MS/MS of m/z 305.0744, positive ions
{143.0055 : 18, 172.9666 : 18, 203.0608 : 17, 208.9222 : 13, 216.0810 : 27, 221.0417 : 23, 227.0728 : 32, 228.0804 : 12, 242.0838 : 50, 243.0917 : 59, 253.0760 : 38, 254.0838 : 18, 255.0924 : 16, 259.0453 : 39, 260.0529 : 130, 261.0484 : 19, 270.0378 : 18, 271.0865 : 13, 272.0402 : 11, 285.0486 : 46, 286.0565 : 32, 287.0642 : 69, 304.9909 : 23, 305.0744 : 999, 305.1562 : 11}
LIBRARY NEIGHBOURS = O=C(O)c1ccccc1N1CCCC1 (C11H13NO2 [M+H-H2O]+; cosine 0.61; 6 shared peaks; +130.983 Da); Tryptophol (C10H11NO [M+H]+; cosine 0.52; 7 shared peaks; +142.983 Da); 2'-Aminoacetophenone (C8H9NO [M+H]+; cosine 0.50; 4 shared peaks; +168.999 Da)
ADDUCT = [M+H]+
CANDIDATE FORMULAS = C18H12N2OS (+0.3 ppm), C8H17ClN2O8 (-0.7 ppm), C8H10F2N8OS (+1.6 ppm), C10H22ClO4PS (+2.1 ppm), C9H18ClFN2O4S (+3.7 ppm); 30 CHNOPSFCl formulas within 5 ppm
FORMULA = C18H12N2OS
FRAGMENTS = 287.0642 C18H11N2S+; 260.0529 C17H10NS+; 259.0453 C17H9NS+
SMILES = N#Cc1c(-c2cccs2)c2c([nH]c1=O)-c1ccccc1CC2
INSTRUMENT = Orbitrap ID-X
COLLISION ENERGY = stepped or merged NCE 20/60
